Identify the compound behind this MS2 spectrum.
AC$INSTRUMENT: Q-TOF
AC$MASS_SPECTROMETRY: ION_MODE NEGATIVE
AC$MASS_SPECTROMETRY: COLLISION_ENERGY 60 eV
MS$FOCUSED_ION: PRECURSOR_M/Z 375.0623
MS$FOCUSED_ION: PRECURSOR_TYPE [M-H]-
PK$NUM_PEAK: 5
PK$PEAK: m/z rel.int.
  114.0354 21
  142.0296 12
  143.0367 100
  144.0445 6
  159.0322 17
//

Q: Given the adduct [M-H]-, what is the neutral mass? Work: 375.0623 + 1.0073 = 376.0696 Da.
Accurate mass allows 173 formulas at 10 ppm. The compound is C18H14F2N2O3S (+0.7 ppm, 12 rings plus double bonds).
Top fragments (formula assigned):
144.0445 C9H6NO-, loss of C9H7F2NO2S
142.0296 C9H4NO-, loss of C9H9F2NO2S
114.0354 C8H4N-, loss of C10H9F2NO3S
Assign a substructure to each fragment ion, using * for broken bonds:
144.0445 *c1ccc2[nH]c(=O)ccc2c1
142.0296 *c1ccc2[nH]c(=O)ccc2c1
Output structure O=c1ccc2cc(S(=O)(=O)N3CCc4c(F)cc(F)cc4C3)ccc2[nH]1, formula C18H14F2N2O3S.
Alternative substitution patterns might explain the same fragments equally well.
